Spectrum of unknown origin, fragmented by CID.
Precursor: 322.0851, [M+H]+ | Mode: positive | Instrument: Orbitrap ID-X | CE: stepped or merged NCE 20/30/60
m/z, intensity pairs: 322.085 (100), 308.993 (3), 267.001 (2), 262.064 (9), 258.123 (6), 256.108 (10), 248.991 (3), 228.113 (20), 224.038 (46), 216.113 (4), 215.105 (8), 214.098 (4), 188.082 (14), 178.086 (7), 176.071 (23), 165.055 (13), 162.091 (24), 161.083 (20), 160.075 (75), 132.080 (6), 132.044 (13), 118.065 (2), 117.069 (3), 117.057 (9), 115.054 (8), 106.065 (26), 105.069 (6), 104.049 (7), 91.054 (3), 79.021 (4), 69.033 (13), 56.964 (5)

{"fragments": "262.064 C12H12N3O2S+; 224.038 C10H10NO3S+; 162.091 C10H12NO+; 161.083 C10H11NO+; 160.075 C10H10NO+; 132.044 C8H6NO+; 106.065 C7H8N+; 69.033 C4H5O+", "formula": "C14H15N3O4S", "smiles": "Cc1cc(NS(=O)(=O)c2ccc(N3CCCC3=O)cc2)no1"}
